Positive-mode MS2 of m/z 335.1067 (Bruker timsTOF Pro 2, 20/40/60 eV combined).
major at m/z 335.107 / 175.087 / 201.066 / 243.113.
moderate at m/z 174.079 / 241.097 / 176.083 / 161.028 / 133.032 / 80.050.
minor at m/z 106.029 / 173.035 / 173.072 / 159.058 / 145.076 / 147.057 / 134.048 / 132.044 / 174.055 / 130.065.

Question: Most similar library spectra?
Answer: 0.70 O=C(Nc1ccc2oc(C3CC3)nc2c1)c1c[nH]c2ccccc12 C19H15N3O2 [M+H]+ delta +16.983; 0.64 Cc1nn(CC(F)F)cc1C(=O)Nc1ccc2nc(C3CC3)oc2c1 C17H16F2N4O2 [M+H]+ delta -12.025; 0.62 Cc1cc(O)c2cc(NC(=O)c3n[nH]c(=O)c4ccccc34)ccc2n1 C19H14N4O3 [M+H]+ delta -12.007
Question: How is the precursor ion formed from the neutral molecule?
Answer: [M+H]+
Question: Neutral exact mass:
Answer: 334.0987
Question: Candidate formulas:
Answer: C16H18N2O4S (+2.1 ppm), C21H15FO3 (-3.3 ppm), C10H20F2N2O6S (-4.8 ppm), C12H11F5N6 (+8.6 ppm); 88 CHNOPSFCl formulas within 10 ppm
Question: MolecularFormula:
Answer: C16H18N2O4S
Question: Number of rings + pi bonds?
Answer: 9
Question: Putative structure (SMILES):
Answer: O=C(CC1CCS(=O)(=O)C1)Nc1ccc2nc(C3CC3)oc2c1
